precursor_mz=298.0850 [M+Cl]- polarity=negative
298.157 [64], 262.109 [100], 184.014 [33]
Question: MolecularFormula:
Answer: C14H17NO4
Question: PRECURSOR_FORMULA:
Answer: C14H17ClNO4-
Question: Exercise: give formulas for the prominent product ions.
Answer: 262.109 C14H16NO4-
Question: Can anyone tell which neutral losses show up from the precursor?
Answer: ClH (hydrogen chloride) to 262.109
Question: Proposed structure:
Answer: Cc1cc(NC(=O)C2CCOCC2)ccc1C(=O)O
Question: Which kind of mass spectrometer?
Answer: Orbitrap ID-X
Question: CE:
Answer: merged NCE 15/20/60
